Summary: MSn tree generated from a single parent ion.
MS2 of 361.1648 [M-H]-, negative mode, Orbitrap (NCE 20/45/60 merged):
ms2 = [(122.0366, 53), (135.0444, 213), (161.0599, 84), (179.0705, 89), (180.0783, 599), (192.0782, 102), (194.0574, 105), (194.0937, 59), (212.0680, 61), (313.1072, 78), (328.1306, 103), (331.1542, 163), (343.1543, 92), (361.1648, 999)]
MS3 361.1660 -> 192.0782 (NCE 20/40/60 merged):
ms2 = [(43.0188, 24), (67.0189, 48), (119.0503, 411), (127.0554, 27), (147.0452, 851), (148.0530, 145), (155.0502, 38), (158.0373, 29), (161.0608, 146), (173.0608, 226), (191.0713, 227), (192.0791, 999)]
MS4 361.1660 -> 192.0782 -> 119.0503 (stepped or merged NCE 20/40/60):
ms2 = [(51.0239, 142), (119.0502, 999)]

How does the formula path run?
C20H25O6- -(C9H13O3)-> C11H12O3- -(C3H5O2)-> C8H7O-
Q: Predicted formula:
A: C20H26O6
Q: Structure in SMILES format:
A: COc1cc(CC(CO)c2cc(CCCO)cc(OC)c2O)ccc1O
Q: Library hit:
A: Tetrahydrodehydrodiconiferyl alcohol
